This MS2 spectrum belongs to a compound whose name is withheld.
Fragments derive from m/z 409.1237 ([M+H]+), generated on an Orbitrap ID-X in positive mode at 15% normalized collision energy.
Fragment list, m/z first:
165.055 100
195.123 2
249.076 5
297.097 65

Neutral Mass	408.1169
Precursor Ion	C18H21N2O9+
Fragments	297.097 C14H17O7+; 249.076 C13H13O5+; 165.055 C9H9O3+
Formula	C18H20N2O9
Rdbe	10
Class	Pyrimidine nucleosides
Np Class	Carbohydrates > Nucleosides
Groups	ester, phenol, alcohol, methoxy, benzene ring, pyrimidine
Smiles	COc1cc(O)cc(C)c1C(=O)OC1C(O)C(CO)OC1n1ccc(=O)[nH]c1=O
Name	Kipukasin H
